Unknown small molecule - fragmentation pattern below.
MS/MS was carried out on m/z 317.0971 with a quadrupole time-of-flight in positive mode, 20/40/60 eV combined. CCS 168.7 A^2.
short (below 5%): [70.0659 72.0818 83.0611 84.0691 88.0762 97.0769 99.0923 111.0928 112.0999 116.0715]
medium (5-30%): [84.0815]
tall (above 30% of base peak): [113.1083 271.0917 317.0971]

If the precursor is [M+H]+, then M = 317.0971 - 1.0073 = 316.0898 Da.
Got 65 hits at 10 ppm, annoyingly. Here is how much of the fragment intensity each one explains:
C13H17FN2O4S +1.6 ppm, 100%
C12H16N2O8 -2.7 ppm, 100%
C8H12F4N6O3 -2.8 ppm, 100%
Both C13H17FN2O4S and C12H16N2O8 annotate the same product ions, yet the formula is C13H17FN2O4S (+1.6 ppm, RDBE 6).
Candidate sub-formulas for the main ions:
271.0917 C12H16FN2O2S+, loss of formic acid (or H2O + CO) (CH2O2)
113.1083 C6H13N2+, loss of C7H5FO4S
97.0769 C5H9N2+, loss of C8H9FO4S
84.0815 C5H10N+, loss of C8H8FNO4S
72.0818 C4H10N+, loss of C9H8FNO4S
Likely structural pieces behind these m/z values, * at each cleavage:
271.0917 *C(C)N1CCN(S(=O)(=O)c2ccccc2F)CC1
113.1083 *C(C)N1CCN(*)CC1
Verdict: CC(C(=O)O)N1CCN(S(=O)(=O)c2ccccc2F)CC1 (formula C13H17FN2O4S).
